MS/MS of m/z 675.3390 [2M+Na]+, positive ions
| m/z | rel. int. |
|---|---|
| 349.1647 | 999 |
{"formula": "C18H22N4O2", "instrument": "Bruker timsTOF Pro 2", "collision_energy": "20 eV", "ccs": "264.1"}
